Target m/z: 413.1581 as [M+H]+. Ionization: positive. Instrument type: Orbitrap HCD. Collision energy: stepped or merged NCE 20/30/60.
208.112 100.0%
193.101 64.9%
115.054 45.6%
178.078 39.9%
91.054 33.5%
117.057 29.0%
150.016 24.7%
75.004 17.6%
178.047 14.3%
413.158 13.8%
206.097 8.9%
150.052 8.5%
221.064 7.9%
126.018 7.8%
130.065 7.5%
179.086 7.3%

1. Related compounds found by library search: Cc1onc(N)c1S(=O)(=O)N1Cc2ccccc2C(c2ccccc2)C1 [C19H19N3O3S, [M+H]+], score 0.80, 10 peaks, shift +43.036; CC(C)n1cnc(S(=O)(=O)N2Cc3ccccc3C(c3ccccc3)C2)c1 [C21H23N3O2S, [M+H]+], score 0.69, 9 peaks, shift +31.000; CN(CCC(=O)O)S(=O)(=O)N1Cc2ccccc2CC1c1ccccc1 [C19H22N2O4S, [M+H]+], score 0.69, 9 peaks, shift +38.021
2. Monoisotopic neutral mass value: 412.1511
3. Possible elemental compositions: C22H19F3N4O (-0.7 ppm), C14H23F3N6O3S (+0.9 ppm), C19H26ClFN4OS (+2.0 ppm), C9H27ClF2N10S2 (-2.4 ppm), C18H28Cl2F2N2O2 (+3.0 ppm); 78 CHNOPSFCl formulas within 5 ppm
4. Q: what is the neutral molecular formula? C22H19F3N4O
5. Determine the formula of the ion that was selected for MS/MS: C22H20F3N4O+
6. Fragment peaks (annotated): 208.112 C15H14N+, 193.101 C15H13+, 115.054 C9H7+
7. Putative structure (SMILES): C1CC1n1nnc(C(=O)N2Cc3ccccc3C(c3ccccc3)C2)c1C(F)(F)F
